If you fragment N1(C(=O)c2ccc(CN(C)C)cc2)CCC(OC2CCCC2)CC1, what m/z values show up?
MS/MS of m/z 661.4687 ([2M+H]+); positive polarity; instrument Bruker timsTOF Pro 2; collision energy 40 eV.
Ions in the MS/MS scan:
strong (>30%): 331.2387 [C20H31N2O2+]
medium (5-30%): 286.1806 [C18H24NO2+]
weak (<5%): 162.0921 [C10H12NO+]
CCS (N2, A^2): 282.9
